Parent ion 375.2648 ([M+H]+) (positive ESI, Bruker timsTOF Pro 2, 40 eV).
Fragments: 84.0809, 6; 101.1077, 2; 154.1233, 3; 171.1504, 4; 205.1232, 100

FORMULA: C22H34N2O3
SMILES: CC(C)C(=O)N1CCC(NC(=O)c2cc(C(C)C)cc(C(C)C)c2O)CC1
